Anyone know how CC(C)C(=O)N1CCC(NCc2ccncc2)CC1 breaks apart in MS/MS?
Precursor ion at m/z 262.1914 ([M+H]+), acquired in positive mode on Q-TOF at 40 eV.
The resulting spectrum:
79.0426 Th / 8
80.0503 Th / 90
84.0815 Th / 33
93.0576 Th / 2
100.0767 Th / 2
107.0611 Th / 26
108.0691 Th / 100
